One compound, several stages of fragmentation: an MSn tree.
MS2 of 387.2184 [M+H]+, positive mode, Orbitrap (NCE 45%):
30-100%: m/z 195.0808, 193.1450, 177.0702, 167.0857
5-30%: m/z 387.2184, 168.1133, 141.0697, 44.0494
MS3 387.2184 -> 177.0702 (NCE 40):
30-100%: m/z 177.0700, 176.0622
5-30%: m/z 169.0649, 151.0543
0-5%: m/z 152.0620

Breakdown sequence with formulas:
C24H27N4O+ -(C10H18N4O)-> C14H9+
formula: C24H26N4O
smiles: O=C(C1CC1c1ccc2ccccc2c1)N1CCn2c(nnc2C2CCCC2)C1
